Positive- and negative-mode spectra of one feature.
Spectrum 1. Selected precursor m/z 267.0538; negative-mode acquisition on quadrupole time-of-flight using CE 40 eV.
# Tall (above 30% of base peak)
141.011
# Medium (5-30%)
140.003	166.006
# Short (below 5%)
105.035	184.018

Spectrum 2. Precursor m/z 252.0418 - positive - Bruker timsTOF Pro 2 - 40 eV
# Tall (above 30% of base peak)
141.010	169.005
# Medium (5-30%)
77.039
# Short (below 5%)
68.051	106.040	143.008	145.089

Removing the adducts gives 268.0611 from 267.0538 as [M-H]-, 268.0611 from 252.0418 as [M+H-NH3]+.
{"formula": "C12H13ClN2O3", "fragments": "from the [M-H]- precursor, 166.006 C8H5ClNO-; 141.011 C7H6ClO-; 140.003 C7H5ClO-; 105.035 C7H5O-", "smiles": "N(C(=O)c1cc(Cl)c(O)cc1C)C1(C(N)=O)CC1", "name": "N-(1-carbamoylcyclopropyl)-5-chloro-4-hydroxy-2-methylbenzamide"}
